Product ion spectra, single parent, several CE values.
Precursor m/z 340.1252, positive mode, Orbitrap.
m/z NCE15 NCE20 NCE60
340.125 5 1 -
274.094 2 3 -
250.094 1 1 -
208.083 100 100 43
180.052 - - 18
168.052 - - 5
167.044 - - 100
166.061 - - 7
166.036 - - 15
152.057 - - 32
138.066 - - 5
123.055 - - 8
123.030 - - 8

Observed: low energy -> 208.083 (C8H10N5O2+) base peak; high energy -> 167.044 (C5H5N5O2+) base peak.
Question: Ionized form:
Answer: [M+H]+
Question: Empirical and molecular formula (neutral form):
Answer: C13H17N5O6
Question: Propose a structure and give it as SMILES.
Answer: C=CCn1c(=O)n(C2OC(CO)C(O)C2O)c2[nH]c(N)nc(=O)c21
